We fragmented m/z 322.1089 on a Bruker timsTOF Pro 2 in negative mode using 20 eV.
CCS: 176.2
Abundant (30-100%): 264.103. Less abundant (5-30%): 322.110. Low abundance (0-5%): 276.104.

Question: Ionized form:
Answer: [M+HCOO]-
Question: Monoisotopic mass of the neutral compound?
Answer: 277.1114
Question: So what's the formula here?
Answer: C15H16FNO3
Question: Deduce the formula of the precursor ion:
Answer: C16H17FNO5-
Question: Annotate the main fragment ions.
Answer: 276.104 C15H15FNO3-; 264.103 C14H15FNO3-
Question: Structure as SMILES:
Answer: O=C(CC1=CCCCC1)Nc1cc(C(=O)O)ccc1F
